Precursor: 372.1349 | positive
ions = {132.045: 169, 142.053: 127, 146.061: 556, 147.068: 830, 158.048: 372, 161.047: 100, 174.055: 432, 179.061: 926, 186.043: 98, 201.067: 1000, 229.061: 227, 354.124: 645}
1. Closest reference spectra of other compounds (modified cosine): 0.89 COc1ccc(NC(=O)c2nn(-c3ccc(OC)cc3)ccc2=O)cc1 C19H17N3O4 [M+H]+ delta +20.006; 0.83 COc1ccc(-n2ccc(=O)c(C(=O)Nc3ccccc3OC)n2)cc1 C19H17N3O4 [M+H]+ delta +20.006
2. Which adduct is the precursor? [M+H]+
3. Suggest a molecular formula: C22H17N3O3
4. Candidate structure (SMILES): COc1ccc(-n2ccc(=O)c(C(=O)Nc3cccc4ccccc34)n2)cc1
5. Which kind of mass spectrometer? Bruker timsTOF Pro 2
6. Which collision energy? 40 eV
7. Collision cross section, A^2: 191.5
